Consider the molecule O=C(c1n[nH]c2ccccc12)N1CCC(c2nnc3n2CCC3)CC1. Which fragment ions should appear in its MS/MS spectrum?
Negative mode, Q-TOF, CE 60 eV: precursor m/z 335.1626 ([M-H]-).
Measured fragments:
88.032 ... 105, 115.030 ... 24 C7H3N2-, 116.027 ... 303, 117.046 ... 999 C7H5N2-, 144.033 ... 54, 145.041 ... 48 C8H5N2O-, 172.052 ... 24 C9H6N3O-, 186.067 ... 49 C10H8N3O-, 191.130 ... 34 C10H15N4-, 226.098 ... 66 C13H12N3O-, 253.109 ... 516, 335.163 ... 61 C18H19N6O-
